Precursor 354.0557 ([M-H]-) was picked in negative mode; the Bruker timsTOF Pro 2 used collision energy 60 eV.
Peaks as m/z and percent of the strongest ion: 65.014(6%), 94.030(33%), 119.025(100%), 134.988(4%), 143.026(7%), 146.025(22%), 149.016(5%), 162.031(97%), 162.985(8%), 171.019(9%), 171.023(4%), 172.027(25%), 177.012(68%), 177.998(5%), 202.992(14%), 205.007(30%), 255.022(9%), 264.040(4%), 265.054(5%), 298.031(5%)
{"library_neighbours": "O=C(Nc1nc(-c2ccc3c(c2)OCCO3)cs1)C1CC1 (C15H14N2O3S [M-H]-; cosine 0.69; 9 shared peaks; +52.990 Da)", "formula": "C17H13N3O4S", "precursor_ion": "C17H12N3O4S-", "groups": "amide, benzene ring, pyridine, thiazole", "smiles": "O=C(Nc1nc(-c2ccc3c(c2)OCCO3)cs1)c1ccc(=O)[nH]c1"}
